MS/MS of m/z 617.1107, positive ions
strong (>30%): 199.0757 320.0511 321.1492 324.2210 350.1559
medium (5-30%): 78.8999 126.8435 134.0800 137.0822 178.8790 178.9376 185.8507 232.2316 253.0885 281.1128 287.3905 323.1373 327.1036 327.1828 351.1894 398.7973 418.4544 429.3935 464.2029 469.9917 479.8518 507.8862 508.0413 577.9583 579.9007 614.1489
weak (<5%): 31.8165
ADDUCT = [2M+Na]+
FORMULA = C12H15N3O2S2
PRECURSOR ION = C24H30N6NaO4S4+
RDBE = 7
SMILES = CC(C)(C)c1ccc(S(=O)(=O)Nc2nncs2)cc1
INSTRUMENT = Bruker timsTOF Pro 2
COLLISION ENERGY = 60 eV
CCS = 290.8
